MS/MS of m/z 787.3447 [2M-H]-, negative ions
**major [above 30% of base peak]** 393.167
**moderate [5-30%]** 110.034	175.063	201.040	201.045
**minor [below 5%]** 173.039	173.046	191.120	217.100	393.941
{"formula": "C20H22N6O3", "fragments": "393.167 C20H21N6O3-; 191.120 C11H15N2O-; 175.063 C8H7N4O-", "rdbe": "13", "smiles": "c1(C)c(C(=O)Nc2cccc(C(=O)NC(C)(C)C)c2)cnn1-c1ccc(=O)[nH]n1", "name": "N-[3-(tert-butylcarbamoyl)phenyl]-5-methyl-1-(6-oxo-1,6-dihydropyridazin-3-yl)-1H-pyrazole-4-carboxamide", "instrument": "Bruker timsTOF Pro 2", "collision_energy": "60 eV", "ccs": "278.6"}
